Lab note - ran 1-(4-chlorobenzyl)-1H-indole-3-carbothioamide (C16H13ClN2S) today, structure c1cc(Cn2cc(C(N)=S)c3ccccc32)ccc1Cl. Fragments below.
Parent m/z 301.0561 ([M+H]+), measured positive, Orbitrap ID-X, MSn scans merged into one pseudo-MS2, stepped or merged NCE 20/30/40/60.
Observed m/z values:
abundant at m/z 125.015, 284.030, 301.056.
less abundant at m/z 63.023, 72.984, 89.038, 90.046, 99.000, 242.073.
low abundance at m/z 59.990.
